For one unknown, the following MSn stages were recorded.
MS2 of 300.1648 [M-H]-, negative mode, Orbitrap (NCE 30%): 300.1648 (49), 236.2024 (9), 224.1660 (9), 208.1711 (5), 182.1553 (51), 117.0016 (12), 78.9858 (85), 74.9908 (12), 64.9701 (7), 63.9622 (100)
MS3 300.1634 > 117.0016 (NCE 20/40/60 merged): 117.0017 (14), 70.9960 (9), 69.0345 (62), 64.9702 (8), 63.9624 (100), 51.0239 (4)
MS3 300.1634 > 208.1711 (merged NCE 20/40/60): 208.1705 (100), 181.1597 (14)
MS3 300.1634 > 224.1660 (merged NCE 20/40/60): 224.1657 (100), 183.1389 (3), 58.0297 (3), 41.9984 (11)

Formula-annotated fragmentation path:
C15H26NO3S- -(C11H21NO)-> C4H5O2S-
C15H26NO3S- -(C2H4O2S)-> C13H22NO-
FORMULA	C15H27NO3S
SMILES	CCCCC1CCC(C(=O)NC2CCS(=O)(=O)C2)CC1
